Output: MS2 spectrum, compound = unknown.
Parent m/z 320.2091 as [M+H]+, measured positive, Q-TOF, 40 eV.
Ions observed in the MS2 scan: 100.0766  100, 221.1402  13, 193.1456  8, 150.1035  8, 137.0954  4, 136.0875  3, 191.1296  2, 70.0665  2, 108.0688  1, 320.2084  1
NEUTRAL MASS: 319.2008
PRECURSOR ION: C16H26N5O2+
FRAGMENTS: 221.1402 C11H17N4O+; 193.1456 C10H17N4+; 150.1035 C8H12N3+; 100.0766 C5H10NO+
DIAGNOSTIC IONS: 100.0766 = methylene-morpholinium
FORMULA: C16H25N5O2
SMILES: Cc1cc(N2CCN(C(=O)CN3CCOCC3)CC2)nc(C)n1
